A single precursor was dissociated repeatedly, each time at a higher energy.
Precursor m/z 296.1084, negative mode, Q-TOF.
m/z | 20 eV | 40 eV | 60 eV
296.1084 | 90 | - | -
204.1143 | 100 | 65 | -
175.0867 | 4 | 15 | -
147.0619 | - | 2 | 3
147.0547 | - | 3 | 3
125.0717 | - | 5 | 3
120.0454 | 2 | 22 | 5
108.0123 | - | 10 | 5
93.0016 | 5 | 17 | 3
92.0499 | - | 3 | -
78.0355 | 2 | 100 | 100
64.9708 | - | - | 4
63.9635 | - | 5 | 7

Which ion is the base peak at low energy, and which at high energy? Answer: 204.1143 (C11H14N3O-) and 78.0355 (C5H4N-), respectively.
ADDUCT	[M-H]-
FRAGMENTS	204.1143 C11H14N3O-; 175.0867 C10H11N2O-; 120.0454 C7H6NO-; 93.0016 C2H5O2S-; 78.0355 C5H4N-
FORMULA	C13H19N3O3S
SMILES	CCS(=O)(=O)N1CCC(NC(=O)c2ccncc2)CC1
NAME	N-[1-(ethanesulfonyl)piperidin-4-yl]pyridine-4-carboxamide
